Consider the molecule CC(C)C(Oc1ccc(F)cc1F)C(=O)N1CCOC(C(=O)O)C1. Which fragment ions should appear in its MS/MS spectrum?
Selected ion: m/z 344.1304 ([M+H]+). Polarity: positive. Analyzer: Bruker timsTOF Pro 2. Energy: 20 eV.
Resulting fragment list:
over 30% | 185.078,344.131,130.051,132.066
5 to 30% | 214.108,158.046,215.115,200.092,83.049,298.125,86.061,168.102
